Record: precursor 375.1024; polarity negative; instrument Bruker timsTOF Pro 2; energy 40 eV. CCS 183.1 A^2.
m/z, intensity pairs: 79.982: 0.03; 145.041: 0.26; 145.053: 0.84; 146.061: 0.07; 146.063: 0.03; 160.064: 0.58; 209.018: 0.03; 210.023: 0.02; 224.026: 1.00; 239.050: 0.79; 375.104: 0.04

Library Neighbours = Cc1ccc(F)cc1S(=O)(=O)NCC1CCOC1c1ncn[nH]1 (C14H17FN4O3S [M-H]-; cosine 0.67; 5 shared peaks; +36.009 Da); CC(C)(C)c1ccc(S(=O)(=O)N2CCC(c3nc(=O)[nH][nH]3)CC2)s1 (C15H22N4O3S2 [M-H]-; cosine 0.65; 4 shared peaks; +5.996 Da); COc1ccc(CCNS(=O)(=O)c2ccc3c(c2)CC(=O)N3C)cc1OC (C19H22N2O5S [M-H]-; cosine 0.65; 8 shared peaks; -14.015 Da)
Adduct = [M-H]-
Candidate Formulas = C18H20N2O5S (+1.0 ppm), C14H13F5N6O (+6.8 ppm), C10H21FN4O8S (+8.7 ppm), C17H12F4N6 (+9.9 ppm); 137 CHNOPSFCl formulas within 10 ppm
Formula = C18H20N2O5S
Smiles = COc1ccc(CNS(=O)(=O)c2ccc3c(c2)CC(=O)N3C)cc1OC
Name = N-[(3,4-dimethoxyphenyl)methyl]-1-methyl-2-oxo-2,3-dihydro-1H-indole-5-sulfonamide
